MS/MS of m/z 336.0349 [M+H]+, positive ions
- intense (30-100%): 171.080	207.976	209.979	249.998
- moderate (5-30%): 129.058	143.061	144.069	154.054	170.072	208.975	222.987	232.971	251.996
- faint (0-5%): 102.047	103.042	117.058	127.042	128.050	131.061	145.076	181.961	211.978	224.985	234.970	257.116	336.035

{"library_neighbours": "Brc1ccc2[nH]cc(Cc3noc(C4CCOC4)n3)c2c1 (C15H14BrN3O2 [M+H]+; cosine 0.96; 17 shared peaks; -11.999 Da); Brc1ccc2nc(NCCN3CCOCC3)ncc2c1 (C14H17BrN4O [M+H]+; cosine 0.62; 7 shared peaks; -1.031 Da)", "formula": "C14H14BrN3O2", "fragments": "249.998 C10H9BrN3+, 207.976 C9H7BrN+, 170.072 C10H8N3+, 129.058 C9H7N+, 117.058 C8H7N+", "rdbe": "9", "groups": "methoxy; benzene ring; indole; aryl bromide", "smiles": "c12ccc(Br)cc1c(Cc1noc(CCOC)n1)c[nH]2", "instrument": "Bruker timsTOF Pro 2", "collision_energy": "stepped 20/40/60 eV", "ccs": "162.3"}
